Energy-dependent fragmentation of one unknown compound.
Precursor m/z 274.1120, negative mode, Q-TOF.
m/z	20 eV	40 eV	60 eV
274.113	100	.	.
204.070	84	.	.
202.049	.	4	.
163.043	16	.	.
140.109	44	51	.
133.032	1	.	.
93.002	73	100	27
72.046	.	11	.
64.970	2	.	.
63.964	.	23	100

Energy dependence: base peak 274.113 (C12H20NO4S-) at low CE -> 63.964 (O2S-) at high CE.
1. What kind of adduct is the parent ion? [M-H]-
2. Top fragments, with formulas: 204.070 C8H14NO3S-, 163.043 C6H11O3S-, 140.109 C8H14NO-, 93.002 C2H5O2S-, 72.046 C3H6NO-, 63.964 O2S-
3. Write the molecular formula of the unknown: C12H21NO4S
4. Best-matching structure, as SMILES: CC(C(=O)NC1CCCC1)S(=O)(=O)C1CCOC1
